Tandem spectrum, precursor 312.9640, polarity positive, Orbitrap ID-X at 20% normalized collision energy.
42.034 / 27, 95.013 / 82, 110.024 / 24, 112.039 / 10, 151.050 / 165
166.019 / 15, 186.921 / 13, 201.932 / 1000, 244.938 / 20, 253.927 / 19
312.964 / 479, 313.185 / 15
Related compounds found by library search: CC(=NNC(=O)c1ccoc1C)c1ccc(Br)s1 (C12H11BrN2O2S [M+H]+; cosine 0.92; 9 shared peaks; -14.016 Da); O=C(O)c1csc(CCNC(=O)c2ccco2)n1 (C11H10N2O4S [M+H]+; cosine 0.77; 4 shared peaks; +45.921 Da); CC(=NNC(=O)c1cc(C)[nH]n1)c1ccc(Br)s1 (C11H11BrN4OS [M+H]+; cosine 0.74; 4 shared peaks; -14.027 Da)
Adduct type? [M+H]+
Mass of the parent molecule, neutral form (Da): 311.9568
What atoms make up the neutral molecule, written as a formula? C11H9BrN2O2S
Which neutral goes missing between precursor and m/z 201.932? C5H5NO2
2D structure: CC(=NNC(=O)c1ccco1)c1ccc(Br)s1
